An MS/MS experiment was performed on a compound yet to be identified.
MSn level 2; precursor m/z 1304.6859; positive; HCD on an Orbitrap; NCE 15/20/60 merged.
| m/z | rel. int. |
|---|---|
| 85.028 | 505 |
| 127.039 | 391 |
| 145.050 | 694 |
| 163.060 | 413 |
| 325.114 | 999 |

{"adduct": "[M+NH4]+", "formula": "C60H102O29", "class": "Lipids and lipid-like molecules > Steroids and steroid derivatives > Steroidal glycosides", "groups": "alcohol; glycoside; steroid-type tetracycle", "smiles": "CC(CCC(OC1OC(COC2OC(CO)C(O)C(O)C2O)C(O)C(O)C1OC1OC(CO)C(O)C(O)C1O)C(C)(C)O)C1CCC2(C)C3CC=C4C(CCC(OC5OC(COC6OC(CO)C(O)C(O)C6O)C(O)C(O)C5O)C4(C)C)C3(C)C(O)CC12C", "name": "Mogroside V", "main_genus": "Siraitia"}
